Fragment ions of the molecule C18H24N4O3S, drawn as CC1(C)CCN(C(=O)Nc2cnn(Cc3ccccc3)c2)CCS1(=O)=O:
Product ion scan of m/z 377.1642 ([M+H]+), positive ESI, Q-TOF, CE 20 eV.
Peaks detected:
S, > 30 %: [178.090; 377.165]
M, 5–30 %: [91.055; 122.028; 200.082; 204.069]
Ion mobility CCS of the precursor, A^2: 195.4
